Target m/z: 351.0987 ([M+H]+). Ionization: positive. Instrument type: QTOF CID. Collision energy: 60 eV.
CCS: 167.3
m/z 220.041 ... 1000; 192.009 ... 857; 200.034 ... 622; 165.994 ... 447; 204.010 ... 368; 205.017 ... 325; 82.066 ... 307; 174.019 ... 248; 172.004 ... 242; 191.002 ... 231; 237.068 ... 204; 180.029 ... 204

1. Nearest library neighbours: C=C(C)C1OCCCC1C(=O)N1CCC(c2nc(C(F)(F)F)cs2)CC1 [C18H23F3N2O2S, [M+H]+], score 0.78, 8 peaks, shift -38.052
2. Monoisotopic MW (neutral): 350.0912
3. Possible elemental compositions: C9H23N2O8PS (+0.4 ppm), C14H17F3N2O3S (+0.6 ppm), C11H25Cl2N2O4P (-4.2 ppm), C8H20ClFN6O4S (-7.2 ppm), C12H16F6N2OS (+7.6 ppm); 114 CHNOPSFCl formulas within 10 ppm
4. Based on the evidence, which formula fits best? C14H17F3N2O3S
5. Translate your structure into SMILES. O=C(N1CCC(c2nc(C(F)(F)F)cs2)CC1)C1(O)CCOC1
